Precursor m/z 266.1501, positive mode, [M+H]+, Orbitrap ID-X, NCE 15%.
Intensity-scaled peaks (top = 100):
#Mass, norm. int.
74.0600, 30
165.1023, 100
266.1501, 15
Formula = C13H19N3O3
Rdbe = 6
Groups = amide; methoxy; primary amine; benzene ring
Smiles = CNC(=O)c1ccc(NC(=O)C(N)COC)c(C)c1
